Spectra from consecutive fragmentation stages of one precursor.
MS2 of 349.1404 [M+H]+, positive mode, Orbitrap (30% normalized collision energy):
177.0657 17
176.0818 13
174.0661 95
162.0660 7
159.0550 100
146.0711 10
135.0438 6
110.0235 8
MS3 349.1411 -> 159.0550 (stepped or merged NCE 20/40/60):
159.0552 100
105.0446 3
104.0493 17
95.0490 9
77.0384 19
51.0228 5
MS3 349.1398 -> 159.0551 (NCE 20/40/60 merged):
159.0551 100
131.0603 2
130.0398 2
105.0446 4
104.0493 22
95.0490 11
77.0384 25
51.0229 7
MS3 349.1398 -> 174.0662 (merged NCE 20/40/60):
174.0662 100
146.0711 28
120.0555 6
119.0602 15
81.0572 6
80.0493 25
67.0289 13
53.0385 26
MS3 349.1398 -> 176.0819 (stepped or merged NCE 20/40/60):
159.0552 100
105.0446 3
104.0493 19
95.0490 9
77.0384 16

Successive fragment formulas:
C18H17N6O2+ -(C9H10N4O)-> C9H7N2O+
C18H17N6O2+ -(C9H10N4O)-> C9H7N2O+
C18H17N6O2+ -(C9H9N3O)-> C9H8N3O+
C18H17N6O2+ -(C9H7N3O)-> C9H10N3O+
Formula: C18H16N6O2
Smiles: c12cc[nH]n1c(=O)c1c(n2)CCN(C(=O)c2nn(C)c3ccccc23)C1
